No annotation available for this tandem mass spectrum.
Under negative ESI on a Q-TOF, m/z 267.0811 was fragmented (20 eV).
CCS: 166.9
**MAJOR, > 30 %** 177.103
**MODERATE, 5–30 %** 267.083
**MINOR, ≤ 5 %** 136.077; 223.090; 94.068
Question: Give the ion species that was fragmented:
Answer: [M-H]-
Question: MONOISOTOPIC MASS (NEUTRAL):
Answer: 268.0882
Question: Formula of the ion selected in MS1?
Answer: C12H15N2O3S-
Question: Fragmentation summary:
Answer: 177.103 C10H13N2O-
Question: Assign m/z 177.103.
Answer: C10H13N2O-
Question: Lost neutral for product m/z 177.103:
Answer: C2H2O2S
Question: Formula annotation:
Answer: C12H16N2O3S
Question: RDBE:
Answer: 6
Question: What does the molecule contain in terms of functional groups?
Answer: carboxylic acid, amide, thioether
Question: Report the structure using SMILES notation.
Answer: Cc1ccc(C(=O)NC2(C(=O)O)CCSC2)n1C
